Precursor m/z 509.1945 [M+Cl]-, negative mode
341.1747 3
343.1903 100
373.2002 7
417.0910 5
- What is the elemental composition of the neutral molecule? C26H34O8
- Structure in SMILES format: OC1(C(=O)COC(=O)CCC(=O)O)CCC2C3CC(C)C4=CC(=O)C=CC4(C)C3C(O)CC21C
- Known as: Methylprednisolone hemisuccinate
- Which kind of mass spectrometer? Orbitrap ID-X
- Energy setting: 20% (normalized)
